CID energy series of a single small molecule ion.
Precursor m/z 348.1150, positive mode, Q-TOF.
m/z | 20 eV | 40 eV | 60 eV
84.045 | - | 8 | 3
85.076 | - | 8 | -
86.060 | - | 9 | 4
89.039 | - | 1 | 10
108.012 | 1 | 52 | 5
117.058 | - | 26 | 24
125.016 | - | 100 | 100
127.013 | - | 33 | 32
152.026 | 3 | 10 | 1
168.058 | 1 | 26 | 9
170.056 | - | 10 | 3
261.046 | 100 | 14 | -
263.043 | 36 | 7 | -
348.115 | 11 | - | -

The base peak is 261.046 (C10H14ClN2O2S+) when the collision energy is low and 125.016 (C7H6Cl+) when it is high.
State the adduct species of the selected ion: [M+H]+. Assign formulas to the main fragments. 261.046 C10H14ClN2O2S+; 168.058 C9H11ClN+; 152.026 C8H7ClN+; 125.016 C7H6Cl+; 117.058 C8H7N+; 108.012 C2H6NO2S+. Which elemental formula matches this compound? C14H22ClN3O3S. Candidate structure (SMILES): CN(C)C(CNS(=O)(=O)N1CCOCC1)c1ccccc1Cl.
